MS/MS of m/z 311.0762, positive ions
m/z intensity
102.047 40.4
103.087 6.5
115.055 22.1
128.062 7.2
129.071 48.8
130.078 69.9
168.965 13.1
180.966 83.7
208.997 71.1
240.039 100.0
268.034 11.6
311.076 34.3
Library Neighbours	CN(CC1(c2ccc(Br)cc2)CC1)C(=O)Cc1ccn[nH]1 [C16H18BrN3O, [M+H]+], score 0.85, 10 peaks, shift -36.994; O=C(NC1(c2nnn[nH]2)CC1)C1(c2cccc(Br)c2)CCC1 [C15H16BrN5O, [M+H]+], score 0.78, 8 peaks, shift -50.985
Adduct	[M+H]+
Formula	C14H19BrN2O
Precursor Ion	C14H20BrN2O+
Fragments	240.039 C11H15BrN+; 208.997 C10H10Br+; 180.966 C8H6Br+
Groups	amide; primary amine; benzene ring; aryl bromide
Smiles	CC(N)C(=O)N(C)CC1(c2ccc(Br)cc2)CC1
Instrument	Bruker timsTOF Pro 2
Collision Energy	stepped 20/40/60 eV
Ccs	161.4
